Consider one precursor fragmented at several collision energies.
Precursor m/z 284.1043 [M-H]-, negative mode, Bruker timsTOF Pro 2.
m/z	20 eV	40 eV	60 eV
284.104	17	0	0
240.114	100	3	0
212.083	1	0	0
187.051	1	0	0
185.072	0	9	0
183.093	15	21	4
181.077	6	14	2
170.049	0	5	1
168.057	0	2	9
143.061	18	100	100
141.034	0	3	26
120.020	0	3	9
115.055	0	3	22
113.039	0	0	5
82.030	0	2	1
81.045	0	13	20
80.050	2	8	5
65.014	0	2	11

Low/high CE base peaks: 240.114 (C14H14N3O-) / 143.061 (C9H7N2-).
Fragmentation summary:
240.114 C14H14N3O-, 143.061 C9H7N2-, 65.014 C3HN2-
Candidate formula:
C15H15N3O3
Annotated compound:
2-[N-cyclopropyl-1-(5-phenyl-1H-pyrazol-3-yl)formamido]acetic acid
Output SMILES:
O=C(O)CN(C(=O)c1cc(-c2ccccc2)[nH]n1)C1CC1
